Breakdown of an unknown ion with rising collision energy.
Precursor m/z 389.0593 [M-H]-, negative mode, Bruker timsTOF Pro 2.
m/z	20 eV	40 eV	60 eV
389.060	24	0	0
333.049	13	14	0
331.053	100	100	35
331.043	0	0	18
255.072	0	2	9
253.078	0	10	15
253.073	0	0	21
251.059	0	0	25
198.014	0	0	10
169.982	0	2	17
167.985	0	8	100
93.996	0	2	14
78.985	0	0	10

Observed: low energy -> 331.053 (C13H16ClN2O4S-) base peak; high energy -> 167.985 (C7H3ClNO2-) base peak.
{"fragments": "331.053 C13H16ClN2O4S-; 251.059 C12H12ClN2O2-; 167.985 C7H3ClNO2-; 93.996 CH4NO2S-", "formula": "C15H19ClN2O6S", "smiles": "CS(=O)(=O)N1CCC(C(=O)Nc2ccc(OCC(=O)O)c(Cl)c2)CC1"}
